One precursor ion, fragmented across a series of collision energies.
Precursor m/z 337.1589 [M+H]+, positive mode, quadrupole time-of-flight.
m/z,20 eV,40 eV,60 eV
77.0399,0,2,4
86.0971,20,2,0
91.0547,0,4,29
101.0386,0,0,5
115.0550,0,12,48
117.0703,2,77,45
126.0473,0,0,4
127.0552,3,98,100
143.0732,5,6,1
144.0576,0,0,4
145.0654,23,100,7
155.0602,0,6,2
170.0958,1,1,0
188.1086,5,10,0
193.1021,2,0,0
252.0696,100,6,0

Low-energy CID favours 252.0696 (C12H14NO3S+), whereas high-energy CID favours 127.0552 (C10H7+).
FRAGMENTS	252.0696 C12H14NO3S+, 145.0654 C10H9O+, 127.0552 C10H7+, 117.0703 C9H9+, 115.0550 C9H7+, 91.0547 C7H7+, 86.0971 C5H12N+
FORMULA	C17H24N2O3S
SMILES	O=C(NCCS(=O)(=O)NCC1CCC1)C1CC1c1ccccc1
